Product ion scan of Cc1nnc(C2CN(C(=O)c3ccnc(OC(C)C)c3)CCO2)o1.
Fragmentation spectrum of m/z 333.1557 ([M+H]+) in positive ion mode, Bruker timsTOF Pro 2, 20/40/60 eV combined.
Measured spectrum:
+++, above 30% of base peak: m/z 122.0239 [C6H4NO2+] 291.1092 [C13H15N4O4+]
++, 5-30%: m/z 66.0338 [C4H4N+] 94.0288 [C5H4NO+] 165.0664 [C8H9N2O2+] 207.0769 [C10H11N2O3+] 249.0986 [C11H13N4O3+]
+, below 5%: m/z 67.0178 [C4H3O+] 114.0552 [C5H8NO2+] 121.0399 [C6H5N2O+] 145.0403 [C8H5N2O+] 189.0666 [C10H9N2O2+] 333.1559 [C16H21N4O4+]
